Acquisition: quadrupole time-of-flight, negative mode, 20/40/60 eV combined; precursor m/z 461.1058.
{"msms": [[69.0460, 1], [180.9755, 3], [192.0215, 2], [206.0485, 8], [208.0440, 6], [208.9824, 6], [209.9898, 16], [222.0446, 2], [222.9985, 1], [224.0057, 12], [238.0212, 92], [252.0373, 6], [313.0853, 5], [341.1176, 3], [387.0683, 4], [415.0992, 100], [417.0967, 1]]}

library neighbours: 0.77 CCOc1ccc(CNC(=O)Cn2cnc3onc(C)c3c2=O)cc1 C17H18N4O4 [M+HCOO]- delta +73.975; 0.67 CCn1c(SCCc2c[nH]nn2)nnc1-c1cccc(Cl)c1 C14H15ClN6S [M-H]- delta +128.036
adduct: [M+HCOO]-
formula: C20H21ClN4O2S
fragments: 415.0992 C20H20ClN4O2S-, 387.0683 C18H16ClN4O2S-, 252.0373 C11H11ClN3S-, 238.0212 C10H9ClN3S-, 224.0057 C9H7ClN3S-, 209.9898 C8H5ClN3S-, 206.0485 C10H9ClN3-
neutral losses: CH2O2 (formic acid from the adduct) to 415.0992
smiles: c1cc(OC)ccc1CNC(=O)CSc1nnc(-c2ccc(Cl)cc2)n1CC
